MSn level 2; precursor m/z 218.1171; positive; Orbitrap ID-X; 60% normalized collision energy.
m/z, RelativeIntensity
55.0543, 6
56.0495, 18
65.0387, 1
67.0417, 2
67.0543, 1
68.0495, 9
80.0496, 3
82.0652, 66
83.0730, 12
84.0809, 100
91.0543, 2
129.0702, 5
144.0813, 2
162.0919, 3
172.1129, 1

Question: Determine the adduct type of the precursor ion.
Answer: [M+H]+
Question: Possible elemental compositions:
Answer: C8H16ClN5 (+1.8 ppm), C13H15NO2 (-2.1 ppm), C8H15F4NO (+3.9 ppm)
Question: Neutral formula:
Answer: C13H15NO2
Question: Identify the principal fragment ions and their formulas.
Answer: 129.0702 C10H9+; 84.0809 C5H10N+; 83.0730 C5H9N+; 82.0652 C5H8N+; 80.0496 C5H6N+; 68.0495 C4H6N+; 56.0495 C3H6N+; 55.0543 C4H7+
Question: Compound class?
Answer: Organoheterocyclic compounds / Indolizidines
Question: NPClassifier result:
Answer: Alkaloids / Lysine alkaloids / Quinolizidine alkaloids
Question: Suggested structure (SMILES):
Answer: C1(=O)C=C2C=CC3CC2(O1)C1CCCCN31
Question: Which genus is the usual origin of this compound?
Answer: Flueggea
